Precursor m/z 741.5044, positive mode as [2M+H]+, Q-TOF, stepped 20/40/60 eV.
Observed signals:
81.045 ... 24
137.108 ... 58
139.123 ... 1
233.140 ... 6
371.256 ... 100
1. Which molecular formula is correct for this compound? C20H30N6O
2. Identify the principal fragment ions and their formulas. 371.256 C20H31N6O+; 233.140 C12H17N4O+; 137.108 C8H13N2+; 81.045 C4H5N2+
3. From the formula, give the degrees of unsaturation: 9
4. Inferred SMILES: CC(C)(C)n1cc(CN2CCN(C(=O)c3[nH]nc4c3CCCC4)CC2)cn1
